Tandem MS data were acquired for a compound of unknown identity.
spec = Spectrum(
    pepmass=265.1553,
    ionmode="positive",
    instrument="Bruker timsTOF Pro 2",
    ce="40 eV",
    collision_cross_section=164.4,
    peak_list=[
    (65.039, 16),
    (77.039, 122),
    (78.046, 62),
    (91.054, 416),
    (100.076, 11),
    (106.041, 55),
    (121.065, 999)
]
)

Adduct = [M+H]+
Neutral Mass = 264.1474
Precursor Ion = C14H21N2O3+
Formula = C14H20N2O3
Rdbe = 6
Groups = amide, methoxy, tertiary amine, benzene ring, morpholine
Smiles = COc1cccc(CN2CC(C)OC(C(N)=O)C2)c1
